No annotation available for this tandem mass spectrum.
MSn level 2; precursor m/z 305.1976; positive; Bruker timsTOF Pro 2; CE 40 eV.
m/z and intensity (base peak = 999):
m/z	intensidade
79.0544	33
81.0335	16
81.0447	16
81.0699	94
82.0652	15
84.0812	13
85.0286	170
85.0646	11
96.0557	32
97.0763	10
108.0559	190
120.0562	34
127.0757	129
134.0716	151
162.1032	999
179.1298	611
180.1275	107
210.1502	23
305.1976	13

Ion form [M+H]+; neutral M computed as 305.1976 - 1.0073 = 304.1903.
Neutral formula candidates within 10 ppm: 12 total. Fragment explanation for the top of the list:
C16H24N4O2 +1.3 ppm, 100%
C13H25FN4O3 -2.5 ppm, 87%
C14H29N2O3P -4.1 ppm, 100%
C15H29ClN2O2 -4.7 ppm, 93%
C9H21FN10O +6.4 ppm, 93%
Coverage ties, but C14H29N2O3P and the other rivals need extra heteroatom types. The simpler C16H24N4O2 is right (+1.3 ppm; RDBE 7).
Consistent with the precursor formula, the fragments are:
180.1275 C10H16N2O+, loss of C6H9N2O
179.1298 C9H15N4+, loss of C7H10O2
162.1032 C9H12N3+, loss of C7H13NO2
134.0716 C7H8N3+, loss of C9H17NO2
127.0757 C7H11O2+, loss of C9H14N4
108.0559 C5H6N3+, loss of C11H19NO2
85.0286 C4H5O2+, loss of C12H20N4
The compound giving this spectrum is 3-(oxolan-2-yl)-N-[1-(pyridazin-3-yl)piperidin-3-yl]propanamide, C16H24N4O2, SMILES O=C(CCC1CCCO1)NC1CCCN(c2cccnn2)C1.
